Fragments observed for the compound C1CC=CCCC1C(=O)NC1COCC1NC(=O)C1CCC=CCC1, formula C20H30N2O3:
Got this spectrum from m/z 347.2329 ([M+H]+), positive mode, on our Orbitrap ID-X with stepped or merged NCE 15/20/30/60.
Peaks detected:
[MZ 347.2329; rel 71; label C20H31N2O3+ / MZ 329.2227; rel 3; label C20H29N2O2+ / MZ 226.1440; rel 3 / MZ 225.1601; rel 28; label C12H21N2O2+ / MZ 207.1494; rel 51; label C12H19N2O+ / MZ 103.0862; rel 4; label C4H11N2O+ / MZ 95.0852; rel 100; label C7H11+ / MZ 93.0695; rel 8; label C7H9+ / MZ 86.0597; rel 4; label C4H8NO+ / MZ 69.0331; rel 4; label C4H5O+ / MZ 68.0491; rel 3; label C4H6N+ / MZ 67.0538; rel 39; label C5H7+ / MZ 60.0441; rel 3; label C2H6NO+ / MZ 55.0539; rel 11; label C4H7+]
